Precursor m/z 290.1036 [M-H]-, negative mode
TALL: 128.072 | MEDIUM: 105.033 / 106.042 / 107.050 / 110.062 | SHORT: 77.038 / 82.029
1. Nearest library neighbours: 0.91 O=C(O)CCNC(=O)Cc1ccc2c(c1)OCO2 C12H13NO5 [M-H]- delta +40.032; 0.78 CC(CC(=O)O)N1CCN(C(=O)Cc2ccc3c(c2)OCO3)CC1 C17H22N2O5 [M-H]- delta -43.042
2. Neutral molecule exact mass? 291.1107
3. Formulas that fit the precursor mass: C7H19ClFN5O4 (-0.3 ppm), C15H17NO5 (+0.7 ppm), C10H20F3NO3S (-2.5 ppm), C16H13N5O (-3.9 ppm), C11H18F5NS (+9.8 ppm); 29 CHNOPSFCl formulas within 10 ppm
4. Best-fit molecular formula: C15H17NO5
5. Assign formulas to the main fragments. 128.072 C6H10NO2-; 110.062 C6H8NO-; 107.050 C7H7O-; 106.042 C7H6O-; 105.033 C7H5O-
6. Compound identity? (1R,3S)-3-[2-(1,3-dioxaindan-5-yl)acetamido]cyclopentane-1-carboxylic acid
7. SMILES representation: O=C(Cc1ccc2c(c1)OCO2)NC1CCC(C(=O)O)C1
8. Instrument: Bruker timsTOF Pro 2
9. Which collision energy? 60 eV
10. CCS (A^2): 170.2
